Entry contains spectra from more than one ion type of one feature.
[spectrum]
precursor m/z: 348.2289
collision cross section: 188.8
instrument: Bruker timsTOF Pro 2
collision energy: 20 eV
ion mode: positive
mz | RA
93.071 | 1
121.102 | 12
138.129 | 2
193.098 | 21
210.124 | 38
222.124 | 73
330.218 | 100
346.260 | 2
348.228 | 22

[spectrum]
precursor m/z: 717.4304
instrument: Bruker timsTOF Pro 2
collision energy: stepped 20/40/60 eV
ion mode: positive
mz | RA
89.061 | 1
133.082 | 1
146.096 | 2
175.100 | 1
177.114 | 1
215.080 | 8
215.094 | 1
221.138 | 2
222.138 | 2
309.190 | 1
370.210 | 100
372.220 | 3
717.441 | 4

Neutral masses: 347.2216 from 348.2289 as [M+H]+; 347.2206 from 717.4304 as [2M+Na]+.
1. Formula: C19H29N3O3
2. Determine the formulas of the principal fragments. from the [M+H]+ precursor, 330.218 C19H28N3O2+, 222.124 C11H16N3O2+, 210.124 C10H16N3O2+, 193.098 C10H13N2O2+, 121.102 C9H13+
3. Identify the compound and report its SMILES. C1CN(C(=O)c2c(C)nc(C(C)(C)C)[nH]c2=O)CC2CCCCC12O
